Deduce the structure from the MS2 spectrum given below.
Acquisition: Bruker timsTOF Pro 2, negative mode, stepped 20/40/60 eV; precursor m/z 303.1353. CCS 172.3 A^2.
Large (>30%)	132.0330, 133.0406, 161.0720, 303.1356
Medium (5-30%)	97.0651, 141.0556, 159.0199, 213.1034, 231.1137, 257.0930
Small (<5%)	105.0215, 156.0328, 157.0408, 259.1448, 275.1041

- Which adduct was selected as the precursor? [M-H]-
- What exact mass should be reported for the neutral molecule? 304.1423
- Can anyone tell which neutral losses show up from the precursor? C2H6O (ethanol) to 257.0930
- MolecularFormula: C16H20N2O4
- In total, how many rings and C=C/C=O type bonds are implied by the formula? 8
- Assigned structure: CCOc1ccc(C#N)cc1NC(=O)CC(C)(C)CC(=O)O
- Identified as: 4-[(5-cyano-2-ethoxyphenyl)carbamoyl]-3,3-dimethylbutanoic acid
